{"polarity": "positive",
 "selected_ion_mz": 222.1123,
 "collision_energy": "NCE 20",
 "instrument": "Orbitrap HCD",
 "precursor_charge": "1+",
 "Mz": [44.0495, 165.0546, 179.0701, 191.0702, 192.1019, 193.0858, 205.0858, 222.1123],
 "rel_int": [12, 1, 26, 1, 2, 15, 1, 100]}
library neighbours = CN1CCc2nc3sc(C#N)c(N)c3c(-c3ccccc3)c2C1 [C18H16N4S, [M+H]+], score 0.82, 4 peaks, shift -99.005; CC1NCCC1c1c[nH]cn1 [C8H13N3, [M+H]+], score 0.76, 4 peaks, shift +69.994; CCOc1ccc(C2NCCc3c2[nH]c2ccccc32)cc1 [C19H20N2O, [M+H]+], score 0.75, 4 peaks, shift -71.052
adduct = [M+H]+
candidate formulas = C12H15NO3 (-0.8 ppm), C7H16ClN5O (+3.1 ppm), C6H16N5O2P (+3.9 ppm); 4 CHNOPSFCl formulas within 5 ppm
formula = C12H15NO3
fragments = 193.0858 C11H13O3+; 179.0701 C10H11O3+; 44.0495 C2H6N+
np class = Alkaloids; Tyrosine alkaloids; Amarylidaceae alkaloids
smiles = COc1c2c(cc3c1OCO3)CCN(C)C2
name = Hydrocotarnine
